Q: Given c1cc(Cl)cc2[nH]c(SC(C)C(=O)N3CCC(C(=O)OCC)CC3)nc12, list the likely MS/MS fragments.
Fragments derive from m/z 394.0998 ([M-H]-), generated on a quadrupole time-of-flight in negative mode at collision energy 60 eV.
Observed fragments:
115.0291 4
145.9937 8
147.0018 7
151.0064 36
175.0065 11
181.9713 100
182.9790 83
208.9947 19
Collision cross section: 194.5
